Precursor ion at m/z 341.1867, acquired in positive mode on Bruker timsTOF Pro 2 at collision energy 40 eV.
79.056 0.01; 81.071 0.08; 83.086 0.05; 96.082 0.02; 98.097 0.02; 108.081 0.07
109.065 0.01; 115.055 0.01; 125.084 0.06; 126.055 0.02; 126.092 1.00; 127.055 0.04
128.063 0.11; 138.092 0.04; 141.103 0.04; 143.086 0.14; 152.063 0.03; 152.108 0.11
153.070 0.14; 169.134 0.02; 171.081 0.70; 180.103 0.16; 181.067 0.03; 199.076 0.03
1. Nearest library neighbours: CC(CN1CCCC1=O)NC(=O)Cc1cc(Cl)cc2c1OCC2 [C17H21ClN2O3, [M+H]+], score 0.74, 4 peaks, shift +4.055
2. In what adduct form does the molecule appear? [M+H]+
3. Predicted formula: C20H24N2O3
4. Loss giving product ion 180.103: C10H11NO
5. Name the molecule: 3-[2-(naphthalen-1-yloxy)propanamido]cyclohexane-1-carboxamide
6. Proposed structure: CC(Oc1cccc2ccccc12)C(=O)NC1CCCC(C(N)=O)C1
